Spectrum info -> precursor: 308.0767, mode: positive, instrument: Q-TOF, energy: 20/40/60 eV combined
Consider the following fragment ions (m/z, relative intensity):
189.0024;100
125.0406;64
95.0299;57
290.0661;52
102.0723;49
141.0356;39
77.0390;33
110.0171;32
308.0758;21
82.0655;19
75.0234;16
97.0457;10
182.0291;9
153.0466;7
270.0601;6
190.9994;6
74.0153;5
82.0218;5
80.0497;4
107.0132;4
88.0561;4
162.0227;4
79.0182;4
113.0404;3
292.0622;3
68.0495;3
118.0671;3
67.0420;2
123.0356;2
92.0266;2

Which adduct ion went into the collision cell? [M+H]+
Chemical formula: C12H15F2NO4S
Predicted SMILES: COc1ccc(S(=O)(=O)N2CC(F)CC2CO)cc1F
